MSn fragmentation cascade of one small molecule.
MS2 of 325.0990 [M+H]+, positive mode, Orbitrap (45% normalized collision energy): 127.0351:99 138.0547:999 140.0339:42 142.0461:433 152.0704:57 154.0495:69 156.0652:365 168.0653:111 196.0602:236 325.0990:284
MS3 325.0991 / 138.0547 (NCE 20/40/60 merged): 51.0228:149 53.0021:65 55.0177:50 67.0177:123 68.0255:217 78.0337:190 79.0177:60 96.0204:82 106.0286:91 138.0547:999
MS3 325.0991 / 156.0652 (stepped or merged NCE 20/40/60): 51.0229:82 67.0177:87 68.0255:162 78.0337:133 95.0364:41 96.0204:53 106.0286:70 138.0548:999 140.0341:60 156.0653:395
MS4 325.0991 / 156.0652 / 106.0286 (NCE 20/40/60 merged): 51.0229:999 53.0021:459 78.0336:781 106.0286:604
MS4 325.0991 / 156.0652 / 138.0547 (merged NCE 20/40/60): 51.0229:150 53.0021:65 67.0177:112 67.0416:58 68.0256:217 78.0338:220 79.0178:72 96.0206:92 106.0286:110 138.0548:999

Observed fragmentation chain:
C15H15F2N2O4+, minus C8H7F2NO2 gives C7H8NO2+
C15H15F2N2O4+, minus C8H5F2NO gives C7H10NO3+, minus CH6O2 gives C6H4NO+
C15H15F2N2O4+, minus C8H5F2NO gives C7H10NO3+, minus H2O gives C7H8NO2+
Q: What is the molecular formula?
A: C15H14F2N2O4
Q: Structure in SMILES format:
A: COc1cn(CC(=O)Nc2ccc(F)cc2F)c(CO)cc1=O
